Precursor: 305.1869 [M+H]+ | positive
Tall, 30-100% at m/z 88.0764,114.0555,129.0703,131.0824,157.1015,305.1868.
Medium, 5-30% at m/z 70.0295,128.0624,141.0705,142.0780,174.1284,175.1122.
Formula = C17H24N2O3
Fragments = 157.1015 C12H13+; 131.0824 C5H11N2O2+; 129.0703 C10H9+; 114.0555 C5H8NO2+; 88.0764 C4H10NO+
Smiles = CCC1(CNC(=O)N2CCOCC2)OCCc2ccccc21
Name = N-[(1-ethyl-3,4-dihydro-1H-2-benzopyran-1-yl)methyl]morpholine-4-carboxamide
Instrument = Bruker timsTOF Pro 2
Collision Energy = stepped 20/40/60 eV
Ccs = 169.9
